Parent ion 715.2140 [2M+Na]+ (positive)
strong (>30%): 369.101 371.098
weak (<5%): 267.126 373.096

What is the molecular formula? C15H23ClN2O3S. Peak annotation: 369.101 C15H23ClN2NaO3S+. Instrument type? Bruker timsTOF Pro 2. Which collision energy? 40 eV. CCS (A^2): 250.1.
